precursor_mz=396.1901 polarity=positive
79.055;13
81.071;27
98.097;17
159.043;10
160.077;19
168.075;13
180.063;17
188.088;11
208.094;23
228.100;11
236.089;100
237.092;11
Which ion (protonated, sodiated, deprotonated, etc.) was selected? [M+H]+
Which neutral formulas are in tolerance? C20H24F3N3O2 (+1.9 ppm), C18H29N5OS2 (+3.7 ppm), C14H29ClF3N3O4 (+7.5 ppm), C26H22FN3 (+7.7 ppm); 84 CHNOPSFCl formulas within 10 ppm
Assigned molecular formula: C20H24F3N3O2
Which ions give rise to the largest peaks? 228.100 C12H13F3N+, 98.097 C6H12N+, 81.071 C6H9+
Rings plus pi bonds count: 9
Connectivity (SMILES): CC12CC(CN1C(=O)NC(CN1CCCC1=O)c1cccc(C(F)(F)F)c1)C2
Instrument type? Bruker timsTOF Pro 2
Which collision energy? 60 eV
CCS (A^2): 192.5
